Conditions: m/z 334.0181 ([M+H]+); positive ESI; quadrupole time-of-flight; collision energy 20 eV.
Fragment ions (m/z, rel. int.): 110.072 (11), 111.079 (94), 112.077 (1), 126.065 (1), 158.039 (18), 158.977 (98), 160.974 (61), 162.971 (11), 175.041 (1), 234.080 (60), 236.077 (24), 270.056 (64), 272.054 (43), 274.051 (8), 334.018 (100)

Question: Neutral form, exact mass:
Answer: 333.0106
Question: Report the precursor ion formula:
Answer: C12H14Cl2N3O2S+
Question: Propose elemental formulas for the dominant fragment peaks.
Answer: 158.977 C7H5Cl2+; 158.039 C5H8N3OS+; 110.072 C5H8N3+
Question: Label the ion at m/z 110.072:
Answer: C5H8N3+
Question: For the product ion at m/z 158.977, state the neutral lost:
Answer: C5H9N3O2S
Question: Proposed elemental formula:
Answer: C12H13Cl2N3O2S
Question: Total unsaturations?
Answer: 7
Question: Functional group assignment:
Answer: benzene ring; aryl chloride
Question: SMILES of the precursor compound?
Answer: Clc1cccc(Cl)c1CS(=O)(=O)Cc1n[nH]c(CC)n1
Question: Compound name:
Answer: 3-{[(2,6-dichlorophenyl)methanesulfonyl]methyl}-5-ethyl-1H-1,2,4-triazole
